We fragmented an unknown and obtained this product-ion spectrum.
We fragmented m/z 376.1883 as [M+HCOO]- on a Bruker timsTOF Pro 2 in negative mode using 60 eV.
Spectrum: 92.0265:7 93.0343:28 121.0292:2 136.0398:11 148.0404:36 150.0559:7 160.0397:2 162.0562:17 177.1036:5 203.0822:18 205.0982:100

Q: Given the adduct [M+HCOO]-, what is the neutral mass? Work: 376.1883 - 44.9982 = 331.1901 Da.
23 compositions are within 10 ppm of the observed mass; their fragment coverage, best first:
C18H25N3O3 +1.5 ppm, 100%
C16H22FN7 -6.0 ppm, 100%
C14H21N9O +9.6 ppm, 100%
Both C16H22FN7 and C18H25N3O3 rationalize the MS/MS pattern to the same extent, and the correct formula is C18H25N3O3 (+1.5 ppm, RDBE 8).
Reading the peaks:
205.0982 C11H13N2O2-, loss of C8H13NO3
203.0822 C11H11N2O2-, loss of C8H15NO3
162.0562 C9H8NO2-, loss of C10H18N2O3
148.0404 C8H6NO2-, loss of C11H20N2O3
93.0343 C6H5O-, loss of C13H21N3O4
Substructures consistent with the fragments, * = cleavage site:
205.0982 *N1CCN(C(=O)c2cccc(O)c2)CC1
203.0822 *N1CCN(C(=O)c2cccc(O)c2)CC1
93.0343 *c1cccc(O)c1
The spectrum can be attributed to N-(cyclopentylmethyl)-4-(3-hydroxybenzoyl)piperazine-1-carboxamide, C18H25N3O3, O=C(NCC1CCCC1)N1CCN(C(=O)c2cccc(O)c2)CC1.
